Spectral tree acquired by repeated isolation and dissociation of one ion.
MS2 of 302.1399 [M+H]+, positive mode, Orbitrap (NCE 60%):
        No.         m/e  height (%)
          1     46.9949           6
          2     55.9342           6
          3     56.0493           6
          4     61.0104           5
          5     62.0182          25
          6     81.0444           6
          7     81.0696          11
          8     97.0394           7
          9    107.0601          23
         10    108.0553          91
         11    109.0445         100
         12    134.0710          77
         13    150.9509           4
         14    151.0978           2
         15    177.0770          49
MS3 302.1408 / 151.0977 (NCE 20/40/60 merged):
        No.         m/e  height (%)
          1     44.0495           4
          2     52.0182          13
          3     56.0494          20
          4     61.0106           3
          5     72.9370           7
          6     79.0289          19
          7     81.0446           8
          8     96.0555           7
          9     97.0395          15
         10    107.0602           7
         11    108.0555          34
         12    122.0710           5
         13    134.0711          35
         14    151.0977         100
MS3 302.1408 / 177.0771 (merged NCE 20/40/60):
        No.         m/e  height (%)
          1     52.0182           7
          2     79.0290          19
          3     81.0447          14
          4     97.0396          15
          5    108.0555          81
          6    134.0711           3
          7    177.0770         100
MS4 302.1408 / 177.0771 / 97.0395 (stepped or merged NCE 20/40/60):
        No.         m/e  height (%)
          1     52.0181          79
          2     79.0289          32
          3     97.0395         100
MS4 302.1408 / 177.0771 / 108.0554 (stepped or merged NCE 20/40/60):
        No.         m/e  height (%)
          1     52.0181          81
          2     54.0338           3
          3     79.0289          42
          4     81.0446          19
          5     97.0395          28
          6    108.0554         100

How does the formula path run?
C15H17FN5O+, minus C8H6FNO gives C7H11N4+
C15H17FN5O+, minus C7H8FN gives C8H9N4O+, minus C4H4N2 gives C4H5N2O+
C15H17FN5O+, minus C7H8FN gives C8H9N4O+, minus C3H3NO gives C5H6N3+
{"formula": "C15H16FN5O", "smiles": "O=C(NCc1ccc(F)cc1)NC1CN(c2cnccn2)C1"}
